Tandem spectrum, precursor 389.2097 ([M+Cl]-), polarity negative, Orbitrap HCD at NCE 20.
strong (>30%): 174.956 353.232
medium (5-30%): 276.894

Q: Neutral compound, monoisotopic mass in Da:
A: 354.2406
Q: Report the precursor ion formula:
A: C20H34ClO5-
Q: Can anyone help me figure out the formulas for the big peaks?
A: 353.232 C20H33O5-
Q: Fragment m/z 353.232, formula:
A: C20H33O5-
Q: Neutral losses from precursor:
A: ClH (hydrogen chloride) to 353.232
Q: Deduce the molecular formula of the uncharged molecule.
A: C20H34O5
Q: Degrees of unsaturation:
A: 4
Q: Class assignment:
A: Eicosanoids
Q: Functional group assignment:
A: carboxylic acid, alcohol
Q: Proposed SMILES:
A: CCCCCC(O)C=CC1C(O)CC(O)C1CC=CCCCC(=O)O
Q: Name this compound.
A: (Z)-7-[(1R,3R,5S)-3,5-dihydroxy-2-[(E,3S)-3-hydroxyoct-1-enyl]cyclopentyl]hept-5-enoic acid
